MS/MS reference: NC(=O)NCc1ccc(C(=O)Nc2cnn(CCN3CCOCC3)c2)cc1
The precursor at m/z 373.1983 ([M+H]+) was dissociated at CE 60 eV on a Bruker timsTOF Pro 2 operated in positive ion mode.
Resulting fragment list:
strong (>30%): 114.0918 [C6H12NO+]
medium (5-30%): 70.0657 [C4H8N+] 84.0816 [C5H10N+] 86.0965 [C5H12N+]
weak (<5%): 68.0495 [C4H6N+] 132.0445 [C8H6NO+] 160.0398 [C9H6NO2+]
